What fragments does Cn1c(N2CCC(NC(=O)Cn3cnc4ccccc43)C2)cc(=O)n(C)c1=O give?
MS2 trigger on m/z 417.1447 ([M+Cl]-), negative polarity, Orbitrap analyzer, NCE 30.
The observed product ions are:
381.1680 100 C19H21N6O3-
174.0666 21 C9H8N3O-
61.9877 13
223.1194 10 C10H15N4O2-
154.0615 6 C6H8N3O2-
41.9981 4 CNO-
131.0609 3 C8H7N2-
214.0975 2 C12H12N3O-
